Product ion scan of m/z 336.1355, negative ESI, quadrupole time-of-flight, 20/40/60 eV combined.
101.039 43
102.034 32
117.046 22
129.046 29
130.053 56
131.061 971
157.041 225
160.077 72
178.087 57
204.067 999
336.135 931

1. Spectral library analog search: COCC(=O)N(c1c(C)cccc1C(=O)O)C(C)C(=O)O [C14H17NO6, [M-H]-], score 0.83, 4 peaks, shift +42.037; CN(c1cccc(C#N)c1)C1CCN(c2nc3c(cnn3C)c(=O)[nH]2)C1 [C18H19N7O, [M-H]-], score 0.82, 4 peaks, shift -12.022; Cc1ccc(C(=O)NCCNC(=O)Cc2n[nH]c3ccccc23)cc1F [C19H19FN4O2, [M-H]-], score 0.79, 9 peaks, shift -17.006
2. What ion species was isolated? [M-H]-
3. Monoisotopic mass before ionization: 337.1426
4. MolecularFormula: C19H19N3O3
5. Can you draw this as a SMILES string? n1[nH]c2ccccc2c1CC(=O)Nc1ccc(CC(C)C(=O)O)cc1
6. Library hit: 3-{4-[2-(1H-indazol-3-yl)acetamido]phenyl}-2-methylpropanoic acid
